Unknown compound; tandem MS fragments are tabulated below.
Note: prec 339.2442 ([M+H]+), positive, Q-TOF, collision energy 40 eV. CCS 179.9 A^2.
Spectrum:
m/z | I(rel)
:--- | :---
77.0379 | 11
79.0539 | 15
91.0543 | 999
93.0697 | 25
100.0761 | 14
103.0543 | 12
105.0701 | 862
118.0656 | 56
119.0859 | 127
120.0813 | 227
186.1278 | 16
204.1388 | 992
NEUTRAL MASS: 338.2358
PRECURSOR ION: C22H31N2O+
FRAGMENTS: 204.1388 C13H18NO+; 120.0813 C8H10N+; 119.0859 C9H11+; 118.0656 C8H8N+; 105.0701 C8H9+; 91.0543 C7H7+
DIAGNOSTIC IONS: 91.0543 = benzyl/tropylium
FORMULA: C22H30N2O
RDBE: 9
GROUPS: alcohol; secondary amine; tertiary amine; benzene ring; piperidine
SMILES: CCC(NCc1ccccc1CN1CCC(O)CC1)c1ccccc1
